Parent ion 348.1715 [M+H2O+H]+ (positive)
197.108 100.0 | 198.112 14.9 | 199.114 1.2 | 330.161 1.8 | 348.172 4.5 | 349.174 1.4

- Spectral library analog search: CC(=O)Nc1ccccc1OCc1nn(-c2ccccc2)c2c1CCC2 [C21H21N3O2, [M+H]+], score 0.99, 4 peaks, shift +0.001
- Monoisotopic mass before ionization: 329.1540
- Which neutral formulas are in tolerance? C11H28N3O4PS (-0.5 ppm), C18H20FN3O2 (-0.9 ppm), C17H25ClFNO2 (-6.5 ppm), C14H16FN9 (+7.3 ppm); 42 CHNOPSFCl formulas within 10 ppm
- Neutral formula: C18H20FN3O2
- Top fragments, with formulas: 197.108 C10H14FN2O+
- Structure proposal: COc1ccccc1N1CCC(NC(C)c2cncc(F)c2)C1=O
- Instrument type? Bruker timsTOF Pro 2
- Which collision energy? 20 eV
- CCS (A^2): 180.2
